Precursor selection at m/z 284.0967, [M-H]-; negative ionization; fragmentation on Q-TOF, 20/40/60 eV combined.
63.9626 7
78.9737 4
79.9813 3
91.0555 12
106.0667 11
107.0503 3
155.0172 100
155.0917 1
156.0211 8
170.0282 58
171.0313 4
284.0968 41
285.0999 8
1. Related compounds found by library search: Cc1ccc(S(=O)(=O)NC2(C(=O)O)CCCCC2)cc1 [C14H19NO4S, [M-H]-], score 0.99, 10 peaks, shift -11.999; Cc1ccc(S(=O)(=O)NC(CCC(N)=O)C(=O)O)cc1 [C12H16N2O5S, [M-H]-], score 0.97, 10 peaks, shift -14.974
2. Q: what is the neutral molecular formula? C13H19NO4S
3. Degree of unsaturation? 5
4. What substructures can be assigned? carboxylic acid; sulfonamide; benzene ring
5. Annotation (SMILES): Cc1ccc(S(=O)(=O)NC(CC(C)C)C(=O)O)cc1
